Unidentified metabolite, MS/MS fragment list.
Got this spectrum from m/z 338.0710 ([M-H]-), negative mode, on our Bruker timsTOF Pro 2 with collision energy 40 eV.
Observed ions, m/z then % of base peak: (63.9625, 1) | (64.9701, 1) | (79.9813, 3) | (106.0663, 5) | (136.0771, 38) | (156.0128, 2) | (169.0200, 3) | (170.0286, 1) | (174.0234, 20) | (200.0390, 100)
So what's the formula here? C15H17NO6S
Deduced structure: COCc1cc(C(=O)O)cc(S(=O)(=O)NCc2ccoc2C)c1
Any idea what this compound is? 3-(methoxymethyl)-5-{[(2-methylfuran-3-yl)methyl]sulfamoyl}benzoic acid
